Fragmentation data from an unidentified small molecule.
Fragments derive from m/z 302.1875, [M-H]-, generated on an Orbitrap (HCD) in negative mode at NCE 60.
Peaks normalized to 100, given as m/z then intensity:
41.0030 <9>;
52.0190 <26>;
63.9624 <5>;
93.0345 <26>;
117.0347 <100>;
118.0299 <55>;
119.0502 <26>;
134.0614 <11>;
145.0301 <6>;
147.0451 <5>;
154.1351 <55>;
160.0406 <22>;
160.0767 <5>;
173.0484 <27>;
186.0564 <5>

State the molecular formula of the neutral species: C17H25N3O2
Translate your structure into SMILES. CN(C)CCCNCCCNc1cc(=O)oc2ccccc12
